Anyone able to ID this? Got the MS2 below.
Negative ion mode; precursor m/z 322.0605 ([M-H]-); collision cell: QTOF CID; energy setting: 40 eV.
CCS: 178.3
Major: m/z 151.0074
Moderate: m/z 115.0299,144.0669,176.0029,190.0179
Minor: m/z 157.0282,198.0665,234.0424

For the [M-H]- case the neutral comes to 322.0605 + 1.0073 = 323.0678 Da.
Of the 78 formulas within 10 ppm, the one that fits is C14H14ClN3O4 (+1.5 ppm, RDBE 9).
Given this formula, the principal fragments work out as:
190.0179 C9H5ClN3-, loss of C5H8O4
176.0029 C8H3ClN3-, loss of C6H10O4
151.0074 C7H4ClN2-, loss of C7H9NO4
144.0669 C6H10NO3-, loss of C8H3ClN2O
115.0299 C7H3N2-, loss of C7H10ClNO4
Hit: rac-(2R,6R)-4-{4-chloropyrazolo[1,5-a]pyridine-3-carbonyl}-6-methylmorpholine-2-carboxylic acid, C14H14ClN3O4, CC1CN(C(=O)c2cnn3cccc(Cl)c23)CC(C(=O)O)O1
